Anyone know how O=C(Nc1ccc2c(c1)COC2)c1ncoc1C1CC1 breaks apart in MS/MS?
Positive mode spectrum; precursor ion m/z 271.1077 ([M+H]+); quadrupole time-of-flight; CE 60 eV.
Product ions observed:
peaks = [(69.0345, 100), (77.0404, 15, "C6H5+"), (78.0345, 27, "C5H4N+"), (80.0504, 86, "C5H6N+"), (81.0345, 8), (89.0386, 5, "C7H5+"), (91.0552, 14, "C7H7+"), (94.0290, 7, "C5H4NO+"), (103.0550, 5, "C8H7+"), (106.0657, 6, "C7H8N+"), (108.0448, 43, "C6H6NO+"), (113.0395, 4), (117.0570, 4, "C8H7N+"), (128.0496, 7, "C9H6N+"), (130.0659, 9, "C9H8N+"), (136.0393, 6, "C7H6NO2+")]
